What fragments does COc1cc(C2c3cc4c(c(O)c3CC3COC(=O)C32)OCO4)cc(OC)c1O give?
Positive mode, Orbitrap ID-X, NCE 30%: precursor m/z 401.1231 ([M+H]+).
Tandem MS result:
(145.0645, 75%) = C10H9O+;(173.0597, 86%) = C11H9O2+;(189.0545, 70%) = C11H9O3+;(203.0709, 100%) = C12H11O3+;(247.0604, 99%) = C13H11O5+
